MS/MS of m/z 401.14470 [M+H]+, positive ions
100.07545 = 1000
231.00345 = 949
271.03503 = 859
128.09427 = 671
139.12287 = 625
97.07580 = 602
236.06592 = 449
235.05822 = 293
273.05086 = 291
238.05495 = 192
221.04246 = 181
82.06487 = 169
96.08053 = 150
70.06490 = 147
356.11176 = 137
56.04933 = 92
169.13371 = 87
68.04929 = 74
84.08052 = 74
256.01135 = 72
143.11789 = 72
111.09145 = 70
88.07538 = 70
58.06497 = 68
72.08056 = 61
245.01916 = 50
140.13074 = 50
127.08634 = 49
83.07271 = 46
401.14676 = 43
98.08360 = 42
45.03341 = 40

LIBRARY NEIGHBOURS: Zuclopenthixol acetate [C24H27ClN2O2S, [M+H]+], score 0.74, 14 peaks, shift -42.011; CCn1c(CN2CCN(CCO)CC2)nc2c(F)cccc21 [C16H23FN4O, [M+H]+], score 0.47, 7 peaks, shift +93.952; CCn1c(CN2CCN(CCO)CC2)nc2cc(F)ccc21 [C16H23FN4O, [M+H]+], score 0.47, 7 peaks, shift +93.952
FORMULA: C22H25ClN2OS
PRECURSOR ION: C22H26ClN2OS+
CLASS: Organoheterocyclic compounds > Benzothiopyrans > 1-benzothiopyrans
SMILES: c12cc(Cl)ccc1Sc1ccccc1C2=CCCN1CCN(CCO)CC1
NAME: Zuclopenthixol
INSTRUMENT: Orbitrap ID-X
COLLISION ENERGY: 45% (normalized)
